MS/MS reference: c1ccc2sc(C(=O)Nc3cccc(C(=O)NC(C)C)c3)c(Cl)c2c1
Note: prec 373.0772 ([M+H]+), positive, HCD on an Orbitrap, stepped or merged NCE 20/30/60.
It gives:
373.0769 47
331.0303 3
314.0038 100
288.0248 3
286.0091 3
253.0289 5
251.0399 15
194.9666 76
166.9715 2
